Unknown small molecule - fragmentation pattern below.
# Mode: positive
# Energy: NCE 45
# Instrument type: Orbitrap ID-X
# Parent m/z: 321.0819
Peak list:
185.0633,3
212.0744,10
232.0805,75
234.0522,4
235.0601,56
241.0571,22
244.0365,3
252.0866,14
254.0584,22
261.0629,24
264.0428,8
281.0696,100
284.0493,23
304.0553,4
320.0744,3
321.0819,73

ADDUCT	[M+H]+
NEUTRAL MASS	320.0748
PRECURSOR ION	C14H11F6N2+
FRAGMENTS	284.0493 C14H7F5N+, 281.0696 C14H9F4N2+, 264.0428 C14H6F4N+, 261.0629 C14H8F3N2+, 252.0866 C13H11F3N2+, 235.0601 C13H8F3N+, 232.0805 C13H10F2N2+, 212.0744 C13H9FN2+
FORMULA	C14H10F6N2
RDBE	8
CLASS	Benzene and substituted derivatives / Biphenyls and derivatives
GROUPS	aniline nitrogen, benzene ring, trifluoromethyl
SMILES	Nc1ccc(-c2ccc(N)cc2C(F)(F)F)c(C(F)(F)F)c1
